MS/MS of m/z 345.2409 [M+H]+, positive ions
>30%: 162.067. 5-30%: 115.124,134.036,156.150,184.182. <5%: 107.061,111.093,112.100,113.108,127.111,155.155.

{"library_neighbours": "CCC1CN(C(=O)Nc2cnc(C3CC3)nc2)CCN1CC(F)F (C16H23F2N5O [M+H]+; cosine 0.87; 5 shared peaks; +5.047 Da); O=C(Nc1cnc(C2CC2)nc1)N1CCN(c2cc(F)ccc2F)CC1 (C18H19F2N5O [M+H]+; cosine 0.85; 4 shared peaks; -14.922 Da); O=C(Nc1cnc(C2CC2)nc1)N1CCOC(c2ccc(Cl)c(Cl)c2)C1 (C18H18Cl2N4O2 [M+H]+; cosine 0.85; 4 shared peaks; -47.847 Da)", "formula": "C18H28N6O", "precursor_ion": "C18H29N6O+", "smiles": "CCN1CCN(C2CCN(C(=O)Nc3cnc(C4CC4)nc3)C2)CC1", "name": "N-(2-cyclopropylpyrimidin-5-yl)-3-(4-ethylpiperazin-1-yl)pyrrolidine-1-carboxamide", "instrument": "Bruker timsTOF Pro 2", "collision_energy": "40 eV", "ccs": "185.7"}
